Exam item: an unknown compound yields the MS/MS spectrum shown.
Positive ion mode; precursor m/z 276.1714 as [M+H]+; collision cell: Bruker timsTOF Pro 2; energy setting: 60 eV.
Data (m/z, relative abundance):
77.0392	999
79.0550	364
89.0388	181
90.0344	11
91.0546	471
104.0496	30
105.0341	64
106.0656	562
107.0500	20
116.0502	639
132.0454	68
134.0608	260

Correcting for [M+H]+, the parent compound comes out at 276.1714 - 1.0073 = 275.1641 Da.
9 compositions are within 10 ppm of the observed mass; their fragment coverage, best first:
C15H21N3O2 +2.7 ppm, 99%
C8H18FN9O +8.3 ppm, 67%
C8H21N9S +0.2 ppm, 65%
C10H22ClN7 +5.8 ppm, 19%
C12H22FN3O3 -1.4 ppm, 10%
C15H21N3O2 (+2.7 ppm, RDBE 7) gives the best fit to the product ions.
Fragment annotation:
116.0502 C8H6N+, loss of C7H16N2O2
106.0656 C7H8N+, loss of C8H14N2O2
91.0546 C7H7+, loss of C8H15N3O2
79.0550 C6H7+, loss of C9H15N3O2
77.0392 C6H5+, loss of C9H17N3O2; phenyl
Each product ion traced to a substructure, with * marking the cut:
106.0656 *c1ccccc1NC
79.0550 *c1ccccc1*
77.0392 *c1ccccc1*
Taken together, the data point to 2-(methylamino)-N-(1-propanoylpyrrolidin-3-yl)benzamide (C15H21N3O2; CCC(=O)N1CCC(NC(=O)c2ccccc2NC)C1).
